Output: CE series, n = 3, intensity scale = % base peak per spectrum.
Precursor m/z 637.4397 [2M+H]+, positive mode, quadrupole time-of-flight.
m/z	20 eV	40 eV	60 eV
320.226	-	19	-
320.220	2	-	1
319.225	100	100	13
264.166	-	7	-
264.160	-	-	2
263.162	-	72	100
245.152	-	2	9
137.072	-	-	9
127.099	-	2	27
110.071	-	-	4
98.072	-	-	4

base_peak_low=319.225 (C16H27N6O+); base_peak_high=263.162 (C12H19N6O+)
1. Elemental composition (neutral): C16H26N6O
2. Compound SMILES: CCn1cnnc1CNC(=O)c1cc(C(C)C)n(C(C)(C)C)n1
3. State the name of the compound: 1-tert-butyl-N-[(4-ethyl-4H-1,2,4-triazol-3-yl)methyl]-5-(propan-2-yl)-1H-pyrazole-3-carboxamide
